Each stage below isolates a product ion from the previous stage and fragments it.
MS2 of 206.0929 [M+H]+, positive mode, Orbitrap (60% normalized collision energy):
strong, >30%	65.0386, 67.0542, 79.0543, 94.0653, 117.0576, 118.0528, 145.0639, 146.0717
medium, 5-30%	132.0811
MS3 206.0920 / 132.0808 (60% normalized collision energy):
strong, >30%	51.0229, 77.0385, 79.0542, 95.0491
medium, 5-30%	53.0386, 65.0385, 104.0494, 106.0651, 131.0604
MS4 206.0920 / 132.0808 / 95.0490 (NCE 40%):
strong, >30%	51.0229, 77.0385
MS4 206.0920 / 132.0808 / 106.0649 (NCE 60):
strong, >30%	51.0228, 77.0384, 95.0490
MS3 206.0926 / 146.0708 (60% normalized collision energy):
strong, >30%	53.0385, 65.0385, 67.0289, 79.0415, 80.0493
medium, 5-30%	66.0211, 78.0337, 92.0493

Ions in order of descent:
C10H12N3O2+, minus C2H4O2 gives C8H8N3+
Formula: C10H11N3O2
Smiles: O=C(O)c1cc2nccc(C(C)C)n2n1
